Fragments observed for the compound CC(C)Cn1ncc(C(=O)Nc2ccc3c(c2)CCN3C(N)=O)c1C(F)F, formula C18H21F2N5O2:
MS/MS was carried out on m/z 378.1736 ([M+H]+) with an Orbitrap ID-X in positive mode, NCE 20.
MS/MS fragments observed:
(201.0833 8) <C9H11F2N2O+>
(282.0983 5) <C14H12N5O2+>
(283.1062 3) <C14H13N5O2+>
(293.1395 7) <C17H17N4O+>
(295.1548 5) <C17H19N4O+>
(321.1344 8) <C18H17N4O2+>
(322.1113 2) <C14H14F2N5O2+>
(333.1518 40) <C17H19F2N4O+>
(338.1607 100) <C18H20N5O2+>
(358.1666 54) <C18H21FN5O2+>
(361.1466 6) <C18H19F2N4O2+>
(378.1729 63) <C18H22F2N5O2+>
